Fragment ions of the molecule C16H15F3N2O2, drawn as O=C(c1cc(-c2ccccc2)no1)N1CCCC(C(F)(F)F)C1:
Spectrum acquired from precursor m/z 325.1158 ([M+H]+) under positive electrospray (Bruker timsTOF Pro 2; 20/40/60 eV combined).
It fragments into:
144.0447	100
325.1161	43
77.0387	33
116.0496	17
154.0839	9
180.0633	5
97.0450	5
89.0386	4
Collision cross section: 172.0
